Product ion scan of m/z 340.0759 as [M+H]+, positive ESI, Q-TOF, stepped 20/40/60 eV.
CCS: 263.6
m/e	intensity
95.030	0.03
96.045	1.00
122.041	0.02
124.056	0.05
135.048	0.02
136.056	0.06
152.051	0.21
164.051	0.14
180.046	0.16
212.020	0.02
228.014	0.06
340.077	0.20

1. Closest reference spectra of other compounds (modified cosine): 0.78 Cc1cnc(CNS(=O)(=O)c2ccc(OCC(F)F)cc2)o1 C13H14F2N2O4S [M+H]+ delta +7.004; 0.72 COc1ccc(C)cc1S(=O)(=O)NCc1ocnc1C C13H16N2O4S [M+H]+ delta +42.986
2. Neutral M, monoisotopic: 339.0689
3. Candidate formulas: C14H14FN3O4S (-0.8 ppm), C8H17Cl2F2N5O3 (+2.9 ppm), C15H15FNO5P (+4.2 ppm); 94 CHNOPSFCl formulas within 10 ppm
4. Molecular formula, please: C14H14FN3O4S
5. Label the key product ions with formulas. 228.014 C9H7FNO3S+, 164.051 C9H7FNO+, 152.051 C8H7FNO+, 136.056 C8H7FN+, 124.056 C7H7FN+, 96.045 C5H6NO+, 95.030 C6H4F+
6. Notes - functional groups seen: lactam; sulfonamide; benzene ring; aryl fluoride
7. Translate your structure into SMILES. Cc1cnc(CNS(=O)(=O)c2cc3c(cc2F)NC(=O)CC3)o1
